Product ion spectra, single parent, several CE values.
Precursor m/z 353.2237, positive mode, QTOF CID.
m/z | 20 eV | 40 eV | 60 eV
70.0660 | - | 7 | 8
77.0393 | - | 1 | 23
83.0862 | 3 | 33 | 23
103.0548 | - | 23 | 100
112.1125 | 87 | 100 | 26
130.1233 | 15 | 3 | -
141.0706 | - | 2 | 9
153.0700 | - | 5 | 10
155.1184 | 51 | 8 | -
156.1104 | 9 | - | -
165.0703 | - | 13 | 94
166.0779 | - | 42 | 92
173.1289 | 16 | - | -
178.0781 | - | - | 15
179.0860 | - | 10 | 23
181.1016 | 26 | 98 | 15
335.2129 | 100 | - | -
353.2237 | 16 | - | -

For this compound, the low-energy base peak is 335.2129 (C22H27N2O+) and the high-energy base peak is 103.0548 (C8H7+).
How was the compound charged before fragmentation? [M+H]+
Assign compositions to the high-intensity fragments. 335.2129 C22H27N2O+; 181.1016 C14H13+; 179.0860 C14H11+; 178.0781 C14H10+; 173.1289 C8H17N2O2+; 155.1184 C8H15N2O+; 130.1233 C7H16NO+; 112.1125 C7H14N+
Deduce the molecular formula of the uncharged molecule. C22H28N2O2
Annotated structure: CC1(O)CCCN(C(=O)NC(Cc2ccccc2)c2ccccc2)CC1
